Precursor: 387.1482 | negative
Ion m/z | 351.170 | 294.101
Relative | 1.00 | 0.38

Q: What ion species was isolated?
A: [M+Cl]-
Q: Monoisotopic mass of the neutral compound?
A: 352.1787
Q: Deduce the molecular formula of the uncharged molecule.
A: C21H24N2O3
Q: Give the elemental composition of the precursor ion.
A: C21H24ClN2O3-
Q: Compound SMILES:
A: COc1cccc(C(=O)Nc2ccc3c(c2)CCC(=O)N3CC(C)C)c1
Q: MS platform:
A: Orbitrap ID-X
Q: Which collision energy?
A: merged NCE 15/20/60
